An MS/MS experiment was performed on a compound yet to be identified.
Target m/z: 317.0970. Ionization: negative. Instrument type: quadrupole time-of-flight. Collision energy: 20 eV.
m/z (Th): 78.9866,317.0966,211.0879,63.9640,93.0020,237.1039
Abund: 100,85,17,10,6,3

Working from [M-H]-: M = 317.0970 + 1.0073 = 318.1043 Da.
Elemental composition C16H18N2O3S (+1.5 ppm, RDBE 9), picked from 64 formulas within 10 ppm.
Annotated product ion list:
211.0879 C13H11N2O-, loss of C3H6O2S
93.0020 C2H5O2S-, loss of C14H12N2O
78.9866 CH3O2S-, loss of C15H14N2O
63.9640 O2S-, loss of C16H17N2O
This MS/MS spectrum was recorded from CS(=O)(=O)CCNC(=O)c1cc(C2CC2)nc2ccccc12, which has the formula C16H18N2O3S.
